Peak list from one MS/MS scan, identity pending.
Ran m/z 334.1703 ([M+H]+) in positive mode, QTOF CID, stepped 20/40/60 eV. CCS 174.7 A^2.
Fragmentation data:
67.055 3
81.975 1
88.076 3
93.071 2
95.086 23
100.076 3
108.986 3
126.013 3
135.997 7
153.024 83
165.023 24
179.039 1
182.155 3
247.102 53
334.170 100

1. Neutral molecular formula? C16H23N5OS
2. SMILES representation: c1nc(NCC2CCCCC2N2CCOCC2)c2ncsc2n1
3. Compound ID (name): rac-N-{[(1R,2R)-2-(morpholin-4-yl)cyclohexyl]methyl}-[1,3]thiazolo[5,4-d]pyrimidin-7-amine
